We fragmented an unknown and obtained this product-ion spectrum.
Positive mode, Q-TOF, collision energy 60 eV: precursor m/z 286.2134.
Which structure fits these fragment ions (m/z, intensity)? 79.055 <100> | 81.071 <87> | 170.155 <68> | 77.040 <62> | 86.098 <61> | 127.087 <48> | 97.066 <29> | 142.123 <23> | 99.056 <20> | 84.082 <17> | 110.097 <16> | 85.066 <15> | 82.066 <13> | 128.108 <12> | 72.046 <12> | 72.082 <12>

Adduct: [M+H]+
Neutral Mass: 285.2052
Precursor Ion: C14H28N3O3+
Fragments: 170.155 C10H20NO+, 142.123 C8H16NO+, 127.087 C6H11N2O+, 99.056 C4H7N2O+, 97.066 C6H9O+, 86.098 C5H12N+, 81.071 C6H9+, 79.055 C6H7+
Formula: C14H27N3O3
Rdbe: 3
Groups: amide, tertiary amine, urea
Smiles: C1CCOC(CN(CCC)CCC(=O)NC(=O)NC)C1
Name: 3-methyl-1-(3-{[(oxan-2-yl)methyl](propyl)amino}propanoyl)urea
